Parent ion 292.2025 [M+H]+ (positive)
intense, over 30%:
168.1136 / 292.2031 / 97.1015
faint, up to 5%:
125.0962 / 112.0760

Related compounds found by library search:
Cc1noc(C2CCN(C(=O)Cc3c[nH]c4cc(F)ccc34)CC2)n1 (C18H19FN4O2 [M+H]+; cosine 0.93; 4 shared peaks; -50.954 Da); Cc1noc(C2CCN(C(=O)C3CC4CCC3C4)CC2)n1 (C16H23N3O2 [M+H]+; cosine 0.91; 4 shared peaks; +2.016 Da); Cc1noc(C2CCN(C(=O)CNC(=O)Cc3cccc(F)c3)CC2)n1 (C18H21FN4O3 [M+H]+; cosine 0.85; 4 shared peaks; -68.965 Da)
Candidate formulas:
C16H25N3O2 (+1.9 ppm), C13H26FN3O3 (-2.0 ppm), C14H30NO3P (-3.8 ppm), C15H30ClNO2 (-4.4 ppm), C11H26ClN7 (+4.8 ppm); 8 CHNOPSFCl formulas within 10 ppm
Top-ranked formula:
C16H25N3O2
Can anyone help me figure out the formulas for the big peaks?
168.1136 C8H14N3O+; 97.1015 C7H13+
What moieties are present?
amide; piperidine
Canonical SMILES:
c1(C2CCN(C(=O)C3CCCC(C)C3)CC2)nc(C)no1
Which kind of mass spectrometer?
Bruker timsTOF Pro 2
Collision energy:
20 eV
Collision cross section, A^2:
174.6
